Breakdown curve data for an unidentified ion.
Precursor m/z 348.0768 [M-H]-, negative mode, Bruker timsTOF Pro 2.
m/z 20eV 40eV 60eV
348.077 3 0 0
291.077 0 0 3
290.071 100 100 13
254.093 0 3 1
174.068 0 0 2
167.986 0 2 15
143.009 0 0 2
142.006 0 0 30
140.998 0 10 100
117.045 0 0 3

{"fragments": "290.071 C14H13ClN3O2-; 167.986 C7H3ClNO2-", "formula": "C16H16ClN3O4", "smiles": "O=C(O)COc1ccc(NC(=O)c2cnn3c2CCCC3)cc1Cl"}
